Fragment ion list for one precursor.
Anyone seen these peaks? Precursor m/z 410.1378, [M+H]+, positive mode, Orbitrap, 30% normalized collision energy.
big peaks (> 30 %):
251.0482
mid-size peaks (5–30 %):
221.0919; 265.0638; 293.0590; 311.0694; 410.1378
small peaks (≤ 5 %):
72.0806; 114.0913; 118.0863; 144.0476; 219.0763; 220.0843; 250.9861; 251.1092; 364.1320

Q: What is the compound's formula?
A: C18H23N3O6S
Q: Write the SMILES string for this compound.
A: C(=O)(O)C(NC(=O)CSCc1nc(=O)c2cc(OC)c(OC)cc2[nH]1)C(C)C
Q: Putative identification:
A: rac-(2S)-2-[[2-[(6,7-dimethoxy-4-oxo-3H-quinazolin-2-yl)methylsulfanyl]acetyl]amino]-3-methyl-butanoic acid
